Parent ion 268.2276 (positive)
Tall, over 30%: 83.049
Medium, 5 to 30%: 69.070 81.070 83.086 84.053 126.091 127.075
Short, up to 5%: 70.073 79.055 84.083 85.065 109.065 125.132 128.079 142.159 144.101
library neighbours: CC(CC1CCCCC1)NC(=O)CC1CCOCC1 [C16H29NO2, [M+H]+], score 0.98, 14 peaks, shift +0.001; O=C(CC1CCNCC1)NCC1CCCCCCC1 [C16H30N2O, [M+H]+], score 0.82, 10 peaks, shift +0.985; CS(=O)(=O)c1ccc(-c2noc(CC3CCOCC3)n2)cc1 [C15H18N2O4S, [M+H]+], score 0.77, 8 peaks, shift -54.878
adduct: [M+H]+
formula: C16H29NO2
fragments: 127.075 C7H11O2+, 126.091 C7H12NO+, 125.132 C9H17+, 109.065 C7H9O+, 83.086 C6H11+, 83.049 C5H7O+, 81.070 C6H9+, 69.070 C5H9+
smiles: CC1CC(C)(C)CCC1NC(=O)CC1CCOCC1
name: 2-(oxan-4-yl)-N-(2,4,4-trimethylcyclohexyl)acetamide
instrument: Bruker timsTOF Pro 2
collision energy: 40 eV
ccs: 169.2
